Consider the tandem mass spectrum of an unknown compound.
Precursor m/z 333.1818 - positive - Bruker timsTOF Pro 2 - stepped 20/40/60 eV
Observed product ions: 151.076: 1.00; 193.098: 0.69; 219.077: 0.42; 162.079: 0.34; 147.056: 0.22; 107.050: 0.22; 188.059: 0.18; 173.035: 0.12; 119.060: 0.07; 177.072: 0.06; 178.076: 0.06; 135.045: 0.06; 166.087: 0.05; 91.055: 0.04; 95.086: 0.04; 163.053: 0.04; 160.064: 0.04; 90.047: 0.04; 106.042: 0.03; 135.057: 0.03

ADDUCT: [M+H]+
FORMULA: C18H24N2O4
SMILES: COc1ccc(Cc2noc(C3CCOC3C(C)C)n2)cc1OC
NAME: 3-[(3,4-dimethoxyphenyl)methyl]-5-[2-(propan-2-yl)oxolan-3-yl]-1,2,4-oxadiazole
